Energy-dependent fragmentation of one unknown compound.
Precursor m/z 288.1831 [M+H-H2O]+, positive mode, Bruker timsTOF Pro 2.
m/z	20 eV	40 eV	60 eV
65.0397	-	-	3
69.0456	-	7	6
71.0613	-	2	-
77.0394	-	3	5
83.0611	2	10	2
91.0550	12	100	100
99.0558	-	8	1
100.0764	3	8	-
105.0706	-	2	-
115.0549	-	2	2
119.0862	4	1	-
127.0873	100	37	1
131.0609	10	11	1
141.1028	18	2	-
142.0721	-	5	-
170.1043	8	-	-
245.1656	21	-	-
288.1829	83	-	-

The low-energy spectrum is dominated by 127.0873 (C6H11N2O+), the high-energy spectrum by 91.0550 (C7H7+).
formula	C15H23N5O2
smiles	C1N(C(=O)c2cc(O)nc(N(C)C)n2)CCC12CCCNC2
